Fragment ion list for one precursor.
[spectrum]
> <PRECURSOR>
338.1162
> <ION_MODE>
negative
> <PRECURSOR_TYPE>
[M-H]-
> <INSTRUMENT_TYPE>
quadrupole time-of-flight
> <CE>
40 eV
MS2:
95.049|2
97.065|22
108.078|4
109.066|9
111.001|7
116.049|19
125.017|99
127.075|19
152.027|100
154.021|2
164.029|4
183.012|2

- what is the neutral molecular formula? C17H22ClNO4
- SMILES: O=C(O)c1cccc(Cl)c1CN1CCOCC1CC1CCCO1
- Compound: 3-chloro-2-({3-[(oxolan-2-yl)methyl]morpholin-4-yl}methyl)benzoic acid
